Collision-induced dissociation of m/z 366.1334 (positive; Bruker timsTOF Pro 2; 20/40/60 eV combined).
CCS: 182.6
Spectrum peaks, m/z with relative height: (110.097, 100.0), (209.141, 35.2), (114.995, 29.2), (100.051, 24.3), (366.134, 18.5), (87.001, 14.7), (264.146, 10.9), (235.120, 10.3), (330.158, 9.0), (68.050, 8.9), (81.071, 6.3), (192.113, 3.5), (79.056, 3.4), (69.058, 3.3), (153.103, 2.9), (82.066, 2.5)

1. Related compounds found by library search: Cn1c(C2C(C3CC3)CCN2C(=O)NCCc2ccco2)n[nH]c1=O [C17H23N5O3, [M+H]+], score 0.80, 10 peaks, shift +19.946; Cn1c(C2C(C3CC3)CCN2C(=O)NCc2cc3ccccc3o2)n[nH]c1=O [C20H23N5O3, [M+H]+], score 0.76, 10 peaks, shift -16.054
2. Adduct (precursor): [M+H]+
3. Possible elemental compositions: C19H21F2NO2S (0.0 ppm), C16H20ClN5O3 (+1.8 ppm), C15H25Cl2N3O3 (-3.2 ppm); 96 CHNOPSFCl formulas within 10 ppm
4. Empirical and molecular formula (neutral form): C16H20ClN5O3
5. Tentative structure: Cn1c(C2C(C3CC3)CCN2C(=O)NCc2ccc(Cl)o2)n[nH]c1=O
